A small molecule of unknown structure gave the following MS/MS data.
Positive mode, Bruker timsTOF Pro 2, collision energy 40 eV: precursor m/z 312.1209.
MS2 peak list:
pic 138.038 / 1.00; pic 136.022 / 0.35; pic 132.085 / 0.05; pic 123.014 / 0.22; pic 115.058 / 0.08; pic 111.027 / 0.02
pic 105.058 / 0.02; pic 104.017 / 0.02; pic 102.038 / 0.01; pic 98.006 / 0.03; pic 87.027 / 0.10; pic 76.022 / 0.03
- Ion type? [M+H]+
- Determine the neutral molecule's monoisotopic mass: 311.1126
- Assign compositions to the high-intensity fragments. 138.038 C7H8NS+, 136.022 C7H6NS+, 123.014 C6H5NS+
- Suggest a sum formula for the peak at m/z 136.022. C7H6NS+
- Which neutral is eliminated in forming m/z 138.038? C7H14N2OS
- Suggest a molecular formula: C14H21N3OS2
- SMILES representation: CC1SCCN(C(=O)NC(c2nccs2)C2CC2)C1C
